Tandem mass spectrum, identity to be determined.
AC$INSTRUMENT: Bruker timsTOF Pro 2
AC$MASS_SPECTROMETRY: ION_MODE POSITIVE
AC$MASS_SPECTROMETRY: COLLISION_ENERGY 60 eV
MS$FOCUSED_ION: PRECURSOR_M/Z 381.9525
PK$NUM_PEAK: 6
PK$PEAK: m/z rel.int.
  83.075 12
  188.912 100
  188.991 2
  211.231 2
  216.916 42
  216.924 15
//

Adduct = [M+H]+
Formula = C12H13BrClNO4S
Name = 1-(2-bromo-5-chlorobenzenesulfonyl)piperidine-3-carboxylic acid
Smiles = O=C(O)C1CCCN(S(=O)(=O)c2cc(Cl)ccc2Br)C1
